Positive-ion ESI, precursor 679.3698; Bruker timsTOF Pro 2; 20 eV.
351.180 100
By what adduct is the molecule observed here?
[2M+Na]+
State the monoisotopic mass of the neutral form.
328.1899
Molecular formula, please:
C18H24N4O2
